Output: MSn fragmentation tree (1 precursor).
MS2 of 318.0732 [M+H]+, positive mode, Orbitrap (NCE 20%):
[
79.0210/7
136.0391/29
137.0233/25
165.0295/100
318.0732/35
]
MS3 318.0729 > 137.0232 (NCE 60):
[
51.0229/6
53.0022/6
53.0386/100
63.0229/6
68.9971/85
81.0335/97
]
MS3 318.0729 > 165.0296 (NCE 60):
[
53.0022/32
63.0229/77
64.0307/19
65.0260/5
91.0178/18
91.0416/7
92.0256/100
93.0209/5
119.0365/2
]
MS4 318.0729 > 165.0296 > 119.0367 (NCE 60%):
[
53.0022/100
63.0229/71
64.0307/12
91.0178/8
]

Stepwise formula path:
C14H12N3O6+ -(C7H7N3O3)-> C7H5O3+
C14H12N3O6+ -(C7H7NO3)-> C7H5N2O3+ -(NO2)-> C7H5NO+
{"formula": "C14H11N3O6", "smiles": "O=C(NN=Cc1ccc(O)c([N+](=O)[O-])c1)c1cc(O)cc(O)c1", "name": "Neuraminidase-IN-1"}
